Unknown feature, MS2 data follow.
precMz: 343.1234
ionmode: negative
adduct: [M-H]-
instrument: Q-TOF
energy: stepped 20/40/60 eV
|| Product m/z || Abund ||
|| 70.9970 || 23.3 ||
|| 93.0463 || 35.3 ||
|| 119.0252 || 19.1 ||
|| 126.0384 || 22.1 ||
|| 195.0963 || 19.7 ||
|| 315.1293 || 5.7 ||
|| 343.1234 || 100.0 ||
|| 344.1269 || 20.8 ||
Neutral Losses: CO (carbon monoxide) to 315.1293
Formula: C17H20N4O2S
Smiles: CCc1nc2c(s1)C(N(C)C(=O)C(=O)Nc1cccnc1)CCC2
